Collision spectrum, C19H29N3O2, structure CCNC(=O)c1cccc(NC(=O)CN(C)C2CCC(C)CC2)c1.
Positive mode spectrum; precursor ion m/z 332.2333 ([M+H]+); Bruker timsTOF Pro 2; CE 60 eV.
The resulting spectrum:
strong (>30%): 92.050 [C6H6N+] 94.065 [C6H8N+] 120.045 [C7H6NO+]
medium (5-30%): 77.038 [C6H5+] 97.102 [C7H13+] 137.108 [C8H13N2+] 165.102 [C9H13N2O+]
weak (<5%): 65.038 [C5H5+] 72.044 [C3H6NO+]
CCS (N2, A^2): 187.8
